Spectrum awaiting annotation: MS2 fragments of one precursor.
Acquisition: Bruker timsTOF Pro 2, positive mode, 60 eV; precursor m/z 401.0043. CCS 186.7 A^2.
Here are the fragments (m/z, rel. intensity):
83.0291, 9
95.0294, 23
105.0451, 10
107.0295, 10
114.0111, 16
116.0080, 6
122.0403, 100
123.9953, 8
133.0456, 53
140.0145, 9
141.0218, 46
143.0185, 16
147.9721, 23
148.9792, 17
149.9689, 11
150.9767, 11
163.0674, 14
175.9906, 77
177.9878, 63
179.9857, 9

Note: [M+H]+ assumed; M = 401.0043 - 1.0073 = 399.9970 Da.
Accurate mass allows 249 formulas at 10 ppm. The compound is C15H11Cl2FN4O2S (+1.6 ppm, 11 rings plus double bonds).
Subformula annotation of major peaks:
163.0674 C9H8FN2+, loss of C6H4Cl2N2O2S
141.0218 C6H6ClN2+, loss of C9H6ClFN2O2S
123.9953 C6H3ClN+, loss of C9H9ClFN3O2S
105.0451 C6H5N2+, loss of C9H7Cl2FN2O2S
95.0294 C6H4F+, loss of C9H8Cl2N4O2S
Fragment-to-structure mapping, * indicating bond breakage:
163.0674 *c1cnn(-c2ccccc2F)c1
95.0294 *c1ccccc1F
Note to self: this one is O=S(=O)(Nc1nc(C)c(Cl)cc1Cl)c1cnn(-c2ccccc2F)c1, C15H11Cl2FN4O2S.
